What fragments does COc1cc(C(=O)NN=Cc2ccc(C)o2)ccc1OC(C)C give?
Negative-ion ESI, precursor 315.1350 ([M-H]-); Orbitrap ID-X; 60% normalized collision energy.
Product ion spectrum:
67.0187:456, 81.0345:568, 107.0138:395, 122.0374:885, 123.0089:999, 125.0247:462, 150.0323:581, 215.0464:672
